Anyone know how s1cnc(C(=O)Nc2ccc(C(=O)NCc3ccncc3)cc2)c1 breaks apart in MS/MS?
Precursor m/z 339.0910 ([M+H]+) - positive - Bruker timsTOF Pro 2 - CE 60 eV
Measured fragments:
# S (>30%)
111.9855 [C4H2NOS+]
# M (5-30%)
83.9905 [C3H2NS+]; 93.0340; 120.0447 [C7H6NO+]; 121.0294; 146.0249 [C8H4NO2+]
# W (<5%)
80.0499 [C5H6N+]; 90.0340 [C6H4N+]; 92.0501 [C6H6N+]; 107.0608 [C6H7N2+]; 111.0015 [C4H3N2S+]; 231.0226 [C11H7N2O2S+]
